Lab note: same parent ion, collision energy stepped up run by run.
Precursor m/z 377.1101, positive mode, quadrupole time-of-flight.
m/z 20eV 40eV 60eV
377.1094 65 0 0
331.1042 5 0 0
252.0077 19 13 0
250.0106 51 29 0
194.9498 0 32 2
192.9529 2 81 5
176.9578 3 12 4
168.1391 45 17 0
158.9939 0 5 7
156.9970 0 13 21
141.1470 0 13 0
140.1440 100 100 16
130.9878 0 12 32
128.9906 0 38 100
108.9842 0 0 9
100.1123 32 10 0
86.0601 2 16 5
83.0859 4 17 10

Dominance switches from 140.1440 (C9H18N+) to 128.9906 (C6H3ClF+) across the collision energy range.
Adduct	[M+H]+
Formula	C16H22ClFN2O3S
Smiles	CC(C)(NS(=O)(=O)c1ccc(F)c(Cl)c1)C(=O)NCC1CCCC1
